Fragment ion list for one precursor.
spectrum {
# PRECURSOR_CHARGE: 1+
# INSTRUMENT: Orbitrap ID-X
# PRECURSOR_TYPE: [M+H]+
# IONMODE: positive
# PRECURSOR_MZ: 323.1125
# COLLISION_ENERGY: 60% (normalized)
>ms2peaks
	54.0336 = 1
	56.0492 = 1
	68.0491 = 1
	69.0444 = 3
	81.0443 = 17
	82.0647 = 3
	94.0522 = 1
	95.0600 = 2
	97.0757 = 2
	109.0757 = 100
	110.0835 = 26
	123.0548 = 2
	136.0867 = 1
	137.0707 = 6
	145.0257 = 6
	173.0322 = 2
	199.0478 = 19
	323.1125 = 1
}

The [M+H]+ assignment implies a neutral mass of 323.1125 - 1.0073 = 322.1052 Da.
34 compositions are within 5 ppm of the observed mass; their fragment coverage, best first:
C12H14F4N4O2 -0.2 ppm, 100%
C10H11FN10O2 +0.5 ppm, 100%
C11H15N8O2P -1.0 ppm, 100%
C15H13F3N4O +3.3 ppm, 100%
C13H10N10O +4.1 ppm, 100%
In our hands C15H13F3N4O and C13H10N10O covered the product ions equally; we went with C15H13F3N4O (+3.3 ppm, RDBE 10).
With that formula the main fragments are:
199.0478 C9H6F3N2+, loss of C6H8N2O
145.0257 C7H4F3+, loss of C8H10N4O
110.0835 C6H10N2+, loss of C9H4F3N2O
109.0757 C6H9N2+, loss of C9H5F3N2O
81.0443 C4H5N2+, loss of C11H9F3N2O
69.0444 C3H5N2+, loss of C12H9F3N2O
Annotated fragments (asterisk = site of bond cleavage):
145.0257 *c1cccc(C(F)(F)F)c1
110.0835 *Cn1ccnc1CC
109.0757 *Cn1ccnc1CC
69.0444 *c1nccn1*
Best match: CCc1nccn1Cc1nc(-c2cccc(C(F)(F)F)c2)no1 [C15H13F3N4O]
